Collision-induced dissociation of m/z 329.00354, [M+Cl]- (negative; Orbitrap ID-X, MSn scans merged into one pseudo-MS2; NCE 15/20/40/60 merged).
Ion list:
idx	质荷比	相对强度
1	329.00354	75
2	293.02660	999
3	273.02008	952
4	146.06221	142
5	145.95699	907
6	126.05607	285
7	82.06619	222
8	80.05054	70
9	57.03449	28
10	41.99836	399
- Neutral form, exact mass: 294.0338
- Formula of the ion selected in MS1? C11H13Cl3FN2O2-
- Determine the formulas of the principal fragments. 293.02660 C11H12Cl2FN2O2-, 273.02008 C11H11Cl2N2O2-, 145.95699 C5H2Cl2N-
- what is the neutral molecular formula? C11H13Cl2FN2O2
- Note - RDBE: 5
- Propose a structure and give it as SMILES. CC(C)(O)C(F)CNC(=O)c1cnc(Cl)cc1Cl
- Can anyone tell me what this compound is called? (R)-4,6-DICHLORO-N-(2-FLUORO-3-HYDROXY-3-METHYLBUTYL)NICOTINAMIDE
